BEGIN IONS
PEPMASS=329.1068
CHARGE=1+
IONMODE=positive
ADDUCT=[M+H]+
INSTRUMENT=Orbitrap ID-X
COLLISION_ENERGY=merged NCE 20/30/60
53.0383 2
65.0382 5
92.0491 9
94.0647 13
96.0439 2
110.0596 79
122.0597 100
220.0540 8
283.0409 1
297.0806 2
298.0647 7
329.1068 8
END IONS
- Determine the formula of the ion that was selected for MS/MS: C16H17N4O2S+
- Annotate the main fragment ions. 122.0597 C7H8NO+; 110.0596 C6H8NO+; 94.0647 C6H8N+
- What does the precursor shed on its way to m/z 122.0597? C9H9N3OS
- Formula: C16H16N4O2S
- Unsaturation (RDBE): 11
- What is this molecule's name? N-[(2-METHOXYPYRIDIN-3-YL)METHYL]-N-METHYL-3-(THIOPHEN-2-YL)-1H-PYRAZOLE-5-CARBOXAMIDE
- SMILES: COc1ncccc1CN(C)C(=O)c1cc(-c2cccs2)[nH]n1
